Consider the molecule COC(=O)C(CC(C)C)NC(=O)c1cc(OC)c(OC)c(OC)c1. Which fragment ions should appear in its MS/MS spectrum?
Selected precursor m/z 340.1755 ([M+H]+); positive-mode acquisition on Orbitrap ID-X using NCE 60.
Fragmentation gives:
high, >30%: 79.0541	81.0334	95.0491	124.0518	139.0753	152.0467	195.0652
mid, 5-30%: 109.0647
